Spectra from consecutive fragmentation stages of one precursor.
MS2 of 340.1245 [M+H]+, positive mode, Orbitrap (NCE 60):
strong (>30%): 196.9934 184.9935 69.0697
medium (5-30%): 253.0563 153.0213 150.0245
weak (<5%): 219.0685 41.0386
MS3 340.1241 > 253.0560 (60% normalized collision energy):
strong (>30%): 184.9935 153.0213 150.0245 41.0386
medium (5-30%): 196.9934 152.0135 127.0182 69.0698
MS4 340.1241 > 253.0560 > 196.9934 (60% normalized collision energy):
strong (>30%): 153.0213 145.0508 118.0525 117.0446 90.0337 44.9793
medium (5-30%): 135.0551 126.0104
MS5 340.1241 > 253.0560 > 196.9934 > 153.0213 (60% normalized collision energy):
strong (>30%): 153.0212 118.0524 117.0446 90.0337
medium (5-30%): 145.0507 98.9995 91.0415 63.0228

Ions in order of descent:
C16H23ClN3OS+ -(C4H9NO)-> C12H14ClN2S+ -(C4H8)-> C8H6ClN2S+ -(CS)-> C7H6ClN2+
Formula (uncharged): C16H22ClN3OS
Assigned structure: CC(C)C(=O)NC(=S)Nc1cccc(Cl)c1N1CCCCC1
